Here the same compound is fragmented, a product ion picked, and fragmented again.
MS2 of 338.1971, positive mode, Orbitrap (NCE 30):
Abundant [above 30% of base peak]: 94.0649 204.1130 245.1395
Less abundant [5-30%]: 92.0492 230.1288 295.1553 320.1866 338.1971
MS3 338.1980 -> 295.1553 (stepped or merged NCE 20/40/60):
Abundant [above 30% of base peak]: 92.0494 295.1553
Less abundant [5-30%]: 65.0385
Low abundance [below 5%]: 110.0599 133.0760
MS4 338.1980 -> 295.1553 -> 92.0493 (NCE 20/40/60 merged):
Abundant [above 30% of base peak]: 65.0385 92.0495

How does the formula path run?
C19H24N5O+ -(C2H5N)-> C17H19N4O+ -(C11H13N3O)-> C6H6N+
1. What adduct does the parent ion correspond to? [M+H]+
2. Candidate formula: C19H23N5O
3. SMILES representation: Cc1cc(C(=O)N2CCN(Cc3cccnc3)CC2)nc(C2CC2)n1
